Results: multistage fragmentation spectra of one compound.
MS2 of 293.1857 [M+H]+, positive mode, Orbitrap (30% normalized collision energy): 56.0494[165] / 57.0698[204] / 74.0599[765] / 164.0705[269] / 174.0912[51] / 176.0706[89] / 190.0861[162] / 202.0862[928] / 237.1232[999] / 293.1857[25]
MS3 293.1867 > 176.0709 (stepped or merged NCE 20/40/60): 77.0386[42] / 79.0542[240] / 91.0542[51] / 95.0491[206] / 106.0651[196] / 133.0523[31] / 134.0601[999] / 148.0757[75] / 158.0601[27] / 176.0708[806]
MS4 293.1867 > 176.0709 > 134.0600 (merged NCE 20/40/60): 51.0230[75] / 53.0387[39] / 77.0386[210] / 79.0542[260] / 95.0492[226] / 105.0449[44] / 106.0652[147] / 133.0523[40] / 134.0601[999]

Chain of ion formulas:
C16H25N2O3+ -(C6H15NO)-> C10H10NO2+ -(C2H2O)-> C8H8NO+
Formula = C16H24N2O3
Class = Hydroquinolines
Smiles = CC(C)(C)NCC(O)COc1cccc2c1CCC(=O)N2
Name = Carteolol
